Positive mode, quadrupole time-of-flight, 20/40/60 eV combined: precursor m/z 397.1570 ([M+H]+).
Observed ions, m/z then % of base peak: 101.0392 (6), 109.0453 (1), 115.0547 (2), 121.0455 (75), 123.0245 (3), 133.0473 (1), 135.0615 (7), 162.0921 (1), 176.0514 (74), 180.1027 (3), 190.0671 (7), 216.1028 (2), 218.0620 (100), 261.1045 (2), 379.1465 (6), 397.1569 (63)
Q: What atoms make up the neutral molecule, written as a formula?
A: C22H21FN2O4
Q: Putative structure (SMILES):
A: O=C(CCc1ncc(-c2ccccc2F)o1)N1CCOC(c2cccc(O)c2)C1
Q: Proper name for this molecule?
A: 3-[5-(2-fluorophenyl)-1,3-oxazol-2-yl]-1-[2-(3-hydroxyphenyl)morpholin-4-yl]propan-1-one
